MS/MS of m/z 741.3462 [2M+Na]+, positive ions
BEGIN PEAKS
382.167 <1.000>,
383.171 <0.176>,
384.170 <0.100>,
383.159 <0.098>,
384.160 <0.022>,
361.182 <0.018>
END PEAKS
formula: C18H25N5OS
rdbe: 9
instrument: Bruker timsTOF Pro 2
collision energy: 40 eV
ccs: 266.5
